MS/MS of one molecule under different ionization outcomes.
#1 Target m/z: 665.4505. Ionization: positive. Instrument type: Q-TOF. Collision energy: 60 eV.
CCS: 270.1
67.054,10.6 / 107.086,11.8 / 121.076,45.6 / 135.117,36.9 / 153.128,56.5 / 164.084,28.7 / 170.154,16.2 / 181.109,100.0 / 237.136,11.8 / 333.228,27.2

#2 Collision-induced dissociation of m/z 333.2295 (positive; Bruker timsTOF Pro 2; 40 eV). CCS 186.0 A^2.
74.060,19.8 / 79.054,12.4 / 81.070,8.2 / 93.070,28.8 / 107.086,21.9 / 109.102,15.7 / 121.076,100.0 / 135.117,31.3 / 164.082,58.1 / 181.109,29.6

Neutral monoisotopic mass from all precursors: 332.2216 from 665.4505 as [2M+H]+, 332.2222 from 333.2295 as [M+H]+.
FORMULA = C18H28N4O2
FRAGMENTS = from the [2M+H]+ precursor, 164.084 C8H10N3O+, 107.086 C8H11+, 67.054 C5H7+
SMILES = O=C(NC1CCc2[nH]ncc2C1)NC1CCOC2(CCCCC2)C1
